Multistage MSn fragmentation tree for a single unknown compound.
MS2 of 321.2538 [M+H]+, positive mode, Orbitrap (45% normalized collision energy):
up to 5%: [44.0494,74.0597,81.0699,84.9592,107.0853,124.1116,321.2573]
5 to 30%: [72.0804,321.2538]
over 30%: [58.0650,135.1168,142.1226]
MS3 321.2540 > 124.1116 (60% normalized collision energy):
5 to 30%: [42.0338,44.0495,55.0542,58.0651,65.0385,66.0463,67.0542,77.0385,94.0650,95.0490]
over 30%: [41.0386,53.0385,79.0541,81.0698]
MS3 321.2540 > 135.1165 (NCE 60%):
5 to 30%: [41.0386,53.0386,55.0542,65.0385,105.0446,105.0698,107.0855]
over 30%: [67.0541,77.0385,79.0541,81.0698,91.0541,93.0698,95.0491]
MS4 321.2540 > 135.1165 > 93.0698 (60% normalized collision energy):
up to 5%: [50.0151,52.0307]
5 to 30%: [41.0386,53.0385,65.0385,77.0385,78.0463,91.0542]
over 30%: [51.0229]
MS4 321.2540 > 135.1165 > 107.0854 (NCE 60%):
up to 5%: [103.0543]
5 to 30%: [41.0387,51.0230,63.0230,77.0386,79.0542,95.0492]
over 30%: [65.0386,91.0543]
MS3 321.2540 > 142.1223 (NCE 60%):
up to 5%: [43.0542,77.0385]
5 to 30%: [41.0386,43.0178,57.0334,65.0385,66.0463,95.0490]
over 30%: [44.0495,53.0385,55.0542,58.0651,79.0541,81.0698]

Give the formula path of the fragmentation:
C19H33N2O2+ -(C11H19NO2)-> C8H14N+
C19H33N2O2+ -(C9H18N2O2)-> C10H15+ -(C3H6)-> C7H9+
C19H33N2O2+ -(C9H18N2O2)-> C10H15+ -(C2H4)-> C8H11+
C19H33N2O2+ -(C11H17NO)-> C8H16NO+
Q: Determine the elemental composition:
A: C19H32N2O2
Q: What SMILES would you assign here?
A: CN(CC(=O)NC12CC3CC(CC(C3)C1)C2)CC1CCCC1O
